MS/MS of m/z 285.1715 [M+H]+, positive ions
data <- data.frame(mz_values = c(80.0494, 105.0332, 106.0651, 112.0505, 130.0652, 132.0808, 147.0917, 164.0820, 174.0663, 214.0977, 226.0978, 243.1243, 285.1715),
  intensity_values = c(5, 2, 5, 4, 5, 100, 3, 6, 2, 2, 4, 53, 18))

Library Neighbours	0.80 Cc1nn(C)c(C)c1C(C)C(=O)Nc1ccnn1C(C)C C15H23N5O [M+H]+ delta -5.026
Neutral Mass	284.1637
Candidate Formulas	C16H20N4O (+1.8 ppm), C12H25FO6 (+2.5 ppm), C16H28S2 (+3.5 ppm), C15H25ClN2O (-4.6 ppm); 8 CHNOPSFCl formulas within 5 ppm
Formula	C16H20N4O
Precursor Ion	C16H21N4O+
Fragments	243.1243 C13H15N4O+; 164.0820 C8H10N3O+; 132.0808 C9H10N+; 130.0652 C9H8N+; 106.0651 C7H8N+
Neutral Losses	C3H6 (propene) to 243.1243
Smiles	CC(C)Oc1nccnc1N1CCCC1c1cccnc1
Instrument	Orbitrap ID-X
Collision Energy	NCE 30
